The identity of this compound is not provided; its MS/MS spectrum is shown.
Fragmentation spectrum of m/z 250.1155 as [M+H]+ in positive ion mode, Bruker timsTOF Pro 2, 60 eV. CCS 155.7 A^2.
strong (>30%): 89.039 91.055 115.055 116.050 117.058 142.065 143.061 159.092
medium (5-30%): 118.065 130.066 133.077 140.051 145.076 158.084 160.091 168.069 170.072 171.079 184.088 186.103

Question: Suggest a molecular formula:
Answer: C13H13F2N3
Question: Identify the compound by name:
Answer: N-(3,3-difluorocyclobutyl)-6-methylquinazolin-4-amine
Question: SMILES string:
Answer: Cc1ccc2ncnc(NC3CC(F)(F)C3)c2c1
